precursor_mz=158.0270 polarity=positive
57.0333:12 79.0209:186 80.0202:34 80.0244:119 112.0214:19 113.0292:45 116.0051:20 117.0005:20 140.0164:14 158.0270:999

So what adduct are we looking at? [M+H]+
Give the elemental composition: C6H7NO2S
Unsaturation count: 4
Key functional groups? carboxylic acid, thiazole
Assigned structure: Cc1ncc(CC(=O)O)s1
Instrument: Orbitrap ID-X
Which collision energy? NCE 20
